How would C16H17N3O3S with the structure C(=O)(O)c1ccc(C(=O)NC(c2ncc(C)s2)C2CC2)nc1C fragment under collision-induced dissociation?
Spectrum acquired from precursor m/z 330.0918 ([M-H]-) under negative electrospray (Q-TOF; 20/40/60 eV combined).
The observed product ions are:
strong (>30%): 286.102 [C15H16N3OS-]
medium (5-30%): 330.091 [C16H16N3O3S-] 135.056 [C7H7N2O-] 98.007 [C4H4NS-]
weak (<5%): 92.050 [C6H6N-]
